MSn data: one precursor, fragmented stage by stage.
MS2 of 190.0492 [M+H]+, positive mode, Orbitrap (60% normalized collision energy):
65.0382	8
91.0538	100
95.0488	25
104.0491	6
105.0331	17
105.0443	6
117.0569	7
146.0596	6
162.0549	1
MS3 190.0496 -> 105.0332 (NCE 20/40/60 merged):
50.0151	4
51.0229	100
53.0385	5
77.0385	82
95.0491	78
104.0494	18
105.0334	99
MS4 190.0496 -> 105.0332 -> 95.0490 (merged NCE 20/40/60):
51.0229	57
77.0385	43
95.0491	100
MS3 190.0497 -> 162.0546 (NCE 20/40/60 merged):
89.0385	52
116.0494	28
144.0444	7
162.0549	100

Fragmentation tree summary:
C10H8NO3+ -(CO)-> C9H8NO2+
- Elemental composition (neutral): C10H7NO3
- Compound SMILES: O=C(O)c1cnc(-c2ccccc2)o1
